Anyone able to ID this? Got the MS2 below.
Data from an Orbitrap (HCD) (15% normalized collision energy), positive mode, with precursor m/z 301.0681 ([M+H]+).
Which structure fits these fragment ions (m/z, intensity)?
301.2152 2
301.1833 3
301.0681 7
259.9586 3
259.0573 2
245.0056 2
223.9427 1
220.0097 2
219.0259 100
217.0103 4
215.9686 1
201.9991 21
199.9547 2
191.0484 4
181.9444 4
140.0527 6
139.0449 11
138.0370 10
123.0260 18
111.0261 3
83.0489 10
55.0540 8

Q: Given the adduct [M+H]+, what is the neutral mass? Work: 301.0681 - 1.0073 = 300.0608 Da.
Against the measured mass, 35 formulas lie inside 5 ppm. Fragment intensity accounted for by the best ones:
C10H10F2N6OS +1.1 ppm, 95%
C12H16N2O3S2 +2.0 ppm, 95%
C8H15F2N4O2PS -4.4 ppm, 91%
C13H9FN6S +4.9 ppm, 89%
Rather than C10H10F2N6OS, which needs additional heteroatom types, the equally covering C12H16N2O3S2 is selected (+2.0 ppm, RDBE 6).
Peak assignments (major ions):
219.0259 C7H11N2O2S2+, loss of C5H6O
201.9991 C7H8NO2S2+, loss of C5H9NO
139.0449 C7H9NS+, loss of C5H8NO3S
138.0370 C7H8NS+, loss of C5H9NO3S
123.0260 C7H7S+, loss of C5H10N2O3S
Annotation: O=C(CC1CC1)NS(=O)(=O)N1CCc2sccc2C1, C12H16N2O3S2
